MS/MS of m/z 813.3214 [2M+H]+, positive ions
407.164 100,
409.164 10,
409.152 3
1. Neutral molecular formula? C20H26N2O5S
2. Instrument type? Bruker timsTOF Pro 2
3. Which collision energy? 20 eV
4. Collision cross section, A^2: 267.7
